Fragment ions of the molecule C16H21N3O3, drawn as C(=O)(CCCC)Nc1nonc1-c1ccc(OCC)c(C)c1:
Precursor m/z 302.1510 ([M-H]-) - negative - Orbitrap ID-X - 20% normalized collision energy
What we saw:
above 30% of base peak	302.151, 41.998
5-30%	141.066, 125.071
